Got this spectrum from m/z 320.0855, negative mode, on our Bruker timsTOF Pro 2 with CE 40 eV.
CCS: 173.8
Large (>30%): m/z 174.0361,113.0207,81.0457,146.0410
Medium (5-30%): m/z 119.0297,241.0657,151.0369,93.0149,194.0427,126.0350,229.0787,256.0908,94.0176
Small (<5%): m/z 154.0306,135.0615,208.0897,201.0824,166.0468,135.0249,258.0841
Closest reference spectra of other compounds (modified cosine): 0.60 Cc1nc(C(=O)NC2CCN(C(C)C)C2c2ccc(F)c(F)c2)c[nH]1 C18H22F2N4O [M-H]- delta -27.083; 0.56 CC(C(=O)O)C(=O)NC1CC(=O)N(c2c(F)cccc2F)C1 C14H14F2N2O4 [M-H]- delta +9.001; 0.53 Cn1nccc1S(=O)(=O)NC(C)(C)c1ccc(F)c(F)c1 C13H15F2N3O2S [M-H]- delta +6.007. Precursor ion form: [M-H]-. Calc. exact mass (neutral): 321.0925. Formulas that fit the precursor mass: C15H13F2N3O3 (+0.9 ppm), C12H20ClF4NS (-4.2 ppm), C11H9F2N9O (+9.2 ppm); 64 CHNOPSFCl formulas within 10 ppm. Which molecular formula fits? C15H13F2N3O3. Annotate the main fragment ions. 174.0361 C10H5FNO-, 146.0410 C9H5FN-, 119.0297 C8H4F-, 113.0207 C6H3F2-, 81.0457 C4H5N2-. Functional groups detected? carboxylic acid, amide, benzene ring, pyrazole, aryl fluoride. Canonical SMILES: c1(F)c(F)cccc1C1CC1NC(=O)c1c(C(=O)O)cnn1C.
